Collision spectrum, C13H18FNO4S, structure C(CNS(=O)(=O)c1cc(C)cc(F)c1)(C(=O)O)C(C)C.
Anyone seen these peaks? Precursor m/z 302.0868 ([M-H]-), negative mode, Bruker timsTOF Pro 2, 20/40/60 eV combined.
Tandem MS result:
188.019	100	C7H7FNO2S-
124.058	36
302.088	13	C13H17FNO4S-
79.982	5	H2NO2S-
104.051	4
78.974	2	HNO2S-
Collision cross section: 165.4
